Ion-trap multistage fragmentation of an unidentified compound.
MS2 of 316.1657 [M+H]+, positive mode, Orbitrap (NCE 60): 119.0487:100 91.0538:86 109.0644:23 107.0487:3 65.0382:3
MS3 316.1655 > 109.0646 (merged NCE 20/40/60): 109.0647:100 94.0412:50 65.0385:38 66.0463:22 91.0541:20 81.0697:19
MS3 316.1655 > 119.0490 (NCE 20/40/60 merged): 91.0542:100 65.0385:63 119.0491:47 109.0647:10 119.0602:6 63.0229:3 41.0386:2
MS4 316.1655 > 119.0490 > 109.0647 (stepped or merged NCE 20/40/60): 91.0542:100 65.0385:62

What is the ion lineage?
C17H22N3O3+ -(C10H13N3O2)-> C7H9O+
C17H22N3O3+ -(C9H15N3O2)-> C8H7O+
What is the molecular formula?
C17H21N3O3
Elucidated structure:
Cc1ccccc1C(=O)N1CCC2(CC1)C(=O)N(C)C(=O)N2C
